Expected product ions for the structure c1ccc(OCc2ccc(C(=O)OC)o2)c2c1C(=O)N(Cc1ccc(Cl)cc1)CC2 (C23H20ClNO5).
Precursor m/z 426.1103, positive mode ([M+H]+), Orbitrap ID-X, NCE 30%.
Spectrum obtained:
strong (>30%): 125.0157 139.0396
medium (5-30%): 287.0730
weak (<5%): 111.0445 162.0556 286.0652 314.1047 426.1133
